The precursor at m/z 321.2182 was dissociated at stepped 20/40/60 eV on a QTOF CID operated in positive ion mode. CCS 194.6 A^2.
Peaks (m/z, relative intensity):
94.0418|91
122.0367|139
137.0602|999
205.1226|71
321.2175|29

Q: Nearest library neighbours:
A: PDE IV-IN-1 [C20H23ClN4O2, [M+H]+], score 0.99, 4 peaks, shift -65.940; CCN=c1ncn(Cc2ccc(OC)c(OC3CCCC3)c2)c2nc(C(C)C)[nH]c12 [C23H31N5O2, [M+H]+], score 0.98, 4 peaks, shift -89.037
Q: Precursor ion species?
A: [M+H]+
Q: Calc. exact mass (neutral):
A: 320.2100
Q: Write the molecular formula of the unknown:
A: C18H28N2O3
Q: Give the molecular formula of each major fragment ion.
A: 205.1226 C13H17O2+; 137.0602 C8H9O2+; 122.0367 C7H6O2+; 94.0418 C6H6O+
Q: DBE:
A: 6
Q: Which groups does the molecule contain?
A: amide; methoxy; primary amine; benzene ring
Q: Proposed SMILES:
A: COc1cc(CNC(=O)CC(C)(C)N)ccc1OC1CCCC1
